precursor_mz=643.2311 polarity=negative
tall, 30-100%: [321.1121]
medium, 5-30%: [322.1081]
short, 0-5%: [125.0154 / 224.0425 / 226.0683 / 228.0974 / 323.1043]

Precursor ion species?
[2M-H]-
Monoisotopic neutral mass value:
322.1197
Anyone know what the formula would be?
C15H19ClN4O2
Detected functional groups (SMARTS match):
carboxylic acid; tertiary amine; benzene ring; aryl chloride
Connectivity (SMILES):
Cn1cc(CN(CCCC(=O)O)Cc2ccccc2Cl)nn1
MS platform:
Bruker timsTOF Pro 2
Collision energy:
20/40/60 eV combined
CCS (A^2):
243.3
